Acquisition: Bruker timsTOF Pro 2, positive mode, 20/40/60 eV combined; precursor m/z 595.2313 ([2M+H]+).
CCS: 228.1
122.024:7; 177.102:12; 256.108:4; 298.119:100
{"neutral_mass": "297.1113", "formula": "C16H15N3O3", "precursor_ion": "C32H31N6O6+", "smiles": "C1(=O)CCCN1c1ccc(NC(=O)c2ccc(O)nc2)cc1"}
